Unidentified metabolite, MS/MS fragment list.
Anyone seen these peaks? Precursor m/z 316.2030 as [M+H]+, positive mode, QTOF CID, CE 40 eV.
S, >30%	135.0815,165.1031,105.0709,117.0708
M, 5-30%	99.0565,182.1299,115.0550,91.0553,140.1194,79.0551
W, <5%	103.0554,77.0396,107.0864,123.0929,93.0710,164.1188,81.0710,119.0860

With [M+H]+ as the ion type, we get M = 316.2030 - 1.0073 = 315.1957.
The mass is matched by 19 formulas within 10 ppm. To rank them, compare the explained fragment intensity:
C18H25N3O2 +3.3 ppm, 100%
C11H22FN9O +8.2 ppm, 97%
C15H26FN3O3 -0.3 ppm, 85%
C18H25N3O2 was retained as the molecular formula: +3.3 ppm, RDBE 8, best fragment agreement.
Fragments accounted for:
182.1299 C9H16N3O+, loss of C9H10O
165.1031 C9H13N2O+, loss of C9H13NO
140.1194 C7H14N3+, loss of C11H12O2
135.0815 C9H11O+, loss of C9H15N3O
117.0708 C9H9+, loss of C9H17N3O2
115.0550 C9H7+, loss of C9H19N3O2
105.0709 C8H9+, loss of C10H17N3O2
99.0565 C4H7N2O+, loss of C14H19NO
91.0553 C7H7+, loss of C11H19N3O2; benzyl/tropylium
Substructures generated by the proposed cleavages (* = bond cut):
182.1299 *NC1CCC(Cc2nnc(C)o2)C1
165.1031 *C1CCC(Cc2nnc(C)o2)C1
135.0815 *C(C)c1cccc(CO)c1
117.0708 *Cc1cccc(C(*)C)c1
Annotation: Cc1nnc(CC2CCC(NC(C)c3cccc(CO)c3)C2)o1, C18H25N3O2
